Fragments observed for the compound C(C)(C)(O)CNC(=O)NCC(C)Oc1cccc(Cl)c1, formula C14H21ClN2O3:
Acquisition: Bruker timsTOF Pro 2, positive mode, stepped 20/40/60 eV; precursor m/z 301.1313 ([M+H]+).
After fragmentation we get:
Major (over 30%): 155.1185 [C8H15N2O+], 186.0686 [C9H13ClNO+], 283.1217 [C14H20ClN2O2+]
Moderate (5 to 30%): 72.0808 [C4H10N+], 90.0915 [C4H12NO+]
Minor (up to 5%): 301.1317 [C14H22ClN2O3+]
